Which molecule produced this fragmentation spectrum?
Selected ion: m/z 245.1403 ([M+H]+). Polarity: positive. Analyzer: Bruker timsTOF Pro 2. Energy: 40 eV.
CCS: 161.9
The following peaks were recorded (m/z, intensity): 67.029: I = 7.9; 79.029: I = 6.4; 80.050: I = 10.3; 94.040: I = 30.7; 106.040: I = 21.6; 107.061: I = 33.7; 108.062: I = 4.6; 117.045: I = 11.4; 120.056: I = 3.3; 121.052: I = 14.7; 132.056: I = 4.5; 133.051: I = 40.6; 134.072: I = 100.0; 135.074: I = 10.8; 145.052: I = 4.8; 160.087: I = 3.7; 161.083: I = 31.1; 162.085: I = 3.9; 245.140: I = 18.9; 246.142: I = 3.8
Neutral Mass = 244.1324
Precursor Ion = C13H17N4O+
Fragments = 161.083 C8H9N4+, 134.072 C7H8N3+, 133.051 C6H5N4+, 106.040 C5H4N3+, 94.040 C4H4N3+
Formula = C13H16N4O
Rdbe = 8
Groups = aniline nitrogen, nitrile, morpholine, pyrimidine
Smiles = CC1CN(c2cc(C#N)ncn2)CC(C2CC2)O1
